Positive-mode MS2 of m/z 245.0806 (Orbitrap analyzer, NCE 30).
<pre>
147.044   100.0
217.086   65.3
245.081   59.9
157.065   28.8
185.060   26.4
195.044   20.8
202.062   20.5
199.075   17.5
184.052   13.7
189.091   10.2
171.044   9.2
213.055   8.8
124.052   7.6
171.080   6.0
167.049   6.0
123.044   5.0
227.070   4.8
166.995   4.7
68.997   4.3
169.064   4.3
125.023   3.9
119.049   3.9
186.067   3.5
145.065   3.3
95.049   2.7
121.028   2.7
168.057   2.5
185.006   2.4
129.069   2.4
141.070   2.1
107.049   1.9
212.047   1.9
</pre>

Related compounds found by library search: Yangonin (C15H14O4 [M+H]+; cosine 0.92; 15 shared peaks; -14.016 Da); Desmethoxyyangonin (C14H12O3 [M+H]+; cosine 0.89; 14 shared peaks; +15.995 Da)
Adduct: [M+H]+
Possible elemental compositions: C14H12O4 (-1.0 ppm), C6H16N2O6S (+1.7 ppm), C9H12F4O3 (+4.4 ppm); 12 CHNOPSFCl formulas within 5 ppm
Q: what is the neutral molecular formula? C14H12O4
Main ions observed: 217.086 C13H13O3+; 202.062 C12H10O3+; 199.075 C13H11O2+; 195.044 C13H7O2+; 185.060 C12H9O2+
NP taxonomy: Shikimates and Phenylpropanoids; Styrylpyrones
Exam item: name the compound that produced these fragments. 6-[2-(4-Hydroxyphenyl)ethenyl]-4-methoxypyran-2-one
Enter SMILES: COc1cc(C=Cc2ccc(O)cc2)oc(=O)c1
Genus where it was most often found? Alpinia
